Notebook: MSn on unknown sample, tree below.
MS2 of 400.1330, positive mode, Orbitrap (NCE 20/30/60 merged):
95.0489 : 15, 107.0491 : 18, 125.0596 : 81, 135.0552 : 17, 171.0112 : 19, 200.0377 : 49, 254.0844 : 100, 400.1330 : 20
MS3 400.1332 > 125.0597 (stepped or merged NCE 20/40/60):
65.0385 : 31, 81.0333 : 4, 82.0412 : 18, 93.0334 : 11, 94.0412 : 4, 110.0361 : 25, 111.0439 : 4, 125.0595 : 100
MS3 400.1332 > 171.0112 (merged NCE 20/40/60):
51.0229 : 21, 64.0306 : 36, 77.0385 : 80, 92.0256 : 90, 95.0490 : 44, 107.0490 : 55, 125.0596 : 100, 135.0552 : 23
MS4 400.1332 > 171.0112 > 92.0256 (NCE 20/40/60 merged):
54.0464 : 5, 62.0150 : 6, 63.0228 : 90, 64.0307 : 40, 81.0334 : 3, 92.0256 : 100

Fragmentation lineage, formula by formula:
C20H22N3O4S+ -(C13H15N3O)-> C7H7O3S+ -(CH3O2S)-> C6H4O+
Precursor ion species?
[M+H]+
What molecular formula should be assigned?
C20H21N3O4S
SMILES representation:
COc1cccc(S(=O)(=O)N2CCCC(n3cnc4ccccc4c3=O)C2)c1
